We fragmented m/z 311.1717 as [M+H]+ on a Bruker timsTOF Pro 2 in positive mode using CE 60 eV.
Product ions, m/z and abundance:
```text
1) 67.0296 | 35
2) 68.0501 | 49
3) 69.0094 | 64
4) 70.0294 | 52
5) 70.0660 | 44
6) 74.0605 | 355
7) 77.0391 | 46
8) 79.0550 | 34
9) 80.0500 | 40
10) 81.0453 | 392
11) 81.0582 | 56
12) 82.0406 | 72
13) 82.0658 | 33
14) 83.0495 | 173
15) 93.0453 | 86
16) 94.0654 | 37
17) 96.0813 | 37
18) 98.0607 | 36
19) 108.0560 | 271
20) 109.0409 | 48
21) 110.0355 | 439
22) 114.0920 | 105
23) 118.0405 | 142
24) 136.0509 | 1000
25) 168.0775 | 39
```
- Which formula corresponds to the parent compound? C14H22N4O4
- Structure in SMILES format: COCCn1ccc(NC(=O)N2CCOC3(CCOC3)C2)n1
